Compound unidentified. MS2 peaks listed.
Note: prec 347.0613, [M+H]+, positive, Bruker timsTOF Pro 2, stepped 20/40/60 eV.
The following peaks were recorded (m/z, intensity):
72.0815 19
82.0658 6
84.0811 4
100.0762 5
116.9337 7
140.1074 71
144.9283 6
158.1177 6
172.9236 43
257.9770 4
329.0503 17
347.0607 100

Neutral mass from [M+H]+: 347.0613 - 1.0073 = 346.0540 Da.
The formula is C13H19BrN2O4 (+3.5 ppm, RDBE 5).
Main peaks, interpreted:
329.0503 C13H18BrN2O3+, loss of water (H2O)
172.9236 C5H2BrO2+, loss of C8H18N2O2
158.1177 C8H16NO2+, loss of C5H4BrNO2
144.9283 C4H2BrO+, loss of C9H18N2O3
140.1074 C8H14NO+, loss of C5H6BrNO3
116.9337 C3H2Br+, loss of C10H18N2O4
100.0762 C5H10NO+, loss of C8H10BrNO3; methylene-morpholinium
82.0658 C5H8N+, loss of C8H12BrNO4
72.0815 C4H10N+, loss of C9H10BrNO4
Suggested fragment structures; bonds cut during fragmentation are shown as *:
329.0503 *CC1(CNC(=O)c2coc(Br)c2)COCC(C)N1C
172.9236 *C(=O)c1coc(Br)c1
158.1177 *CC1(CO)COCC(C)N1C
144.9283 *c1coc(Br)c1
Structure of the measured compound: 5-bromo-N-{[(3S,5R)-3-(hydroxymethyl)-4,5-dimethylmorpholin-3-yl]methyl}furan-3-carboxamide, C13H19BrN2O4, N(CC1(CO)COCC(C)N1C)C(=O)c1coc(Br)c1.
WARNING: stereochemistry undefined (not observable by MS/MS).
